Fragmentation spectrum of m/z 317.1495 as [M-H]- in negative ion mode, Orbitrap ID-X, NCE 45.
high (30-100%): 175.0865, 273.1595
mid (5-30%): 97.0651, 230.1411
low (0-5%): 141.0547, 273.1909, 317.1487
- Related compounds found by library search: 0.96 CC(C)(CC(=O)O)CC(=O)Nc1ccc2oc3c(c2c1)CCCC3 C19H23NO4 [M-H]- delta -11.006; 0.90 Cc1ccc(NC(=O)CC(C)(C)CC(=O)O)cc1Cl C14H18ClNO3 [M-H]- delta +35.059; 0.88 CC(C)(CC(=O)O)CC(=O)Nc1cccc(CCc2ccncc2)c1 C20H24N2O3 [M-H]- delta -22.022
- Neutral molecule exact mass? 318.1580
- Formula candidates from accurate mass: C12H22F4N2O3 (+0.4 ppm), C14H26ClF3O2 (-1.8 ppm), C8H21F3N8S (+1.8 ppm), C17H22N2O4 (-3.7 ppm), C9H24ClFN6O3 (-4.6 ppm); 17 CHNOPSFCl formulas within 5 ppm
- Best-fit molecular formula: C17H22N2O4
- What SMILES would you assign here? CC(=O)N1CCc2cc(NC(=O)CC(C)(C)CC(=O)O)ccc21
